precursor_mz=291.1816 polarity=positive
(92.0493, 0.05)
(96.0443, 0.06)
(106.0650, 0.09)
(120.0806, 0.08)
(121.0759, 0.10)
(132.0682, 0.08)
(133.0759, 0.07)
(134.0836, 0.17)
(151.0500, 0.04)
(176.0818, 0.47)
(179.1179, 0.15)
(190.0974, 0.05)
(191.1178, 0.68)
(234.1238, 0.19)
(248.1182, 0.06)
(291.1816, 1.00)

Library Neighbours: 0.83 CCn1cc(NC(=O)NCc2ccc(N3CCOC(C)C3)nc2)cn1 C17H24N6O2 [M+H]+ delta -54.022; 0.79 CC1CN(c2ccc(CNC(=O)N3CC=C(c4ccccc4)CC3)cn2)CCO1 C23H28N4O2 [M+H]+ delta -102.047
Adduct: [M+H]+
Formula: C15H22N4O2
Fragments: 234.1238 C12H16N3O2+; 191.1178 C11H15N2O+; 179.1179 C10H15N2O+; 176.0818 C9H10N3O+; 134.0836 C8H10N2+
Smiles: N1(c2ccc(CNC(=O)NC3CC3)cn2)CCOC(C)C1
Instrument: Orbitrap ID-X, MSn scans merged into one pseudo-MS2
Collision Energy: merged NCE 15/20/30/40/60
